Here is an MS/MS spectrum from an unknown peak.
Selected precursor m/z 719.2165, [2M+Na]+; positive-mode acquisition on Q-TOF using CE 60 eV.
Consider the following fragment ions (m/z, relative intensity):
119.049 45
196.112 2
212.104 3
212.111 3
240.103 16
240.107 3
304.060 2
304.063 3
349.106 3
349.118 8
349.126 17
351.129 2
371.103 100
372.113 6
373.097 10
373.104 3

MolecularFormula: C17H20N2O4S. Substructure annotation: amide, methoxy, sulfonamide, benzene ring. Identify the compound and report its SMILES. COc1ccc(NC(=O)c2cccc(C)c2)cc1S(=O)(=O)N(C)C.
